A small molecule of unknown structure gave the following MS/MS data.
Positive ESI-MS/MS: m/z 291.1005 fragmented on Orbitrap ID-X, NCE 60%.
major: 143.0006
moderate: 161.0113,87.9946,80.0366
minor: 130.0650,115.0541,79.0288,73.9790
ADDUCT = [M+H]+
FORMULA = C14H15ClN4O
SMILES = Cn1ncc(Cl)c1C(=O)NC1Cc2ccccc2C1N
